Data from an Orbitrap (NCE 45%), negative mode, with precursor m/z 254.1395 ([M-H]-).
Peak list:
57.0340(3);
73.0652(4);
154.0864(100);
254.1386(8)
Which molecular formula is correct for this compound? C13H21NO4
What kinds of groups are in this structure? carboxylic acid, carbamate, piperidine, pyrrolidine
What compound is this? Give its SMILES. CC(C)(C)OC(=O)N1C2CCC1CC(C(=O)O)C2
